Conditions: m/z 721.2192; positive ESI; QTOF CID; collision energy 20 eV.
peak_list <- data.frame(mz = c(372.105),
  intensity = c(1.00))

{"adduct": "[2M+Na]+", "formula": "C18H20FNO3S", "rdbe": "9"}
